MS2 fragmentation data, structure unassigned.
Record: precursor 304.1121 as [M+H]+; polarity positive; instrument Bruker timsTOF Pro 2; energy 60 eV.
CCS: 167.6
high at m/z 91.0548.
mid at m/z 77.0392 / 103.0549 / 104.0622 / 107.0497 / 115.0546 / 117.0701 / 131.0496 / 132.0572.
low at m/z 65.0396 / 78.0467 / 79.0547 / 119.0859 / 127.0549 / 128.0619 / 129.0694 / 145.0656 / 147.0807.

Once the [M+H]+ adduct is accounted for, M = 304.1121 - 1.0073 = 303.1048 Da.
10 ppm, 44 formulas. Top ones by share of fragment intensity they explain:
C15H17N3O2S +2.2 ppm, 100%
C10H12F3N7O -2.4 ppm, 100%
C20H14FNO -3.7 ppm, 100%
C17H18ClNO2 +7.3 ppm, 100%
The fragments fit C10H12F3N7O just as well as C15H17N3O2S, but the true formula is C15H17N3O2S (+2.2 ppm, RDBE 9).
Candidate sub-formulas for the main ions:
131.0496 C9H7O+, loss of C6H11N3OS
115.0546 C9H7+, loss of C6H11N3O2S
107.0497 C7H7O+, loss of C8H11N3OS
104.0622 C8H8+, loss of C7H10N3O2S
91.0548 C7H7+, loss of C8H11N3O2S
Fragment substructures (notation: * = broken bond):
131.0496 *Oc1ccccc1C1(*)CC1
115.0546 *c1ccccc1C1(*)CC1
107.0497 *c1ccccc1OC
It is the C15H17N3O2S compound drawn as COc1ccccc1C1(C(=O)N(C)c2nnc(C)s2)CC1.
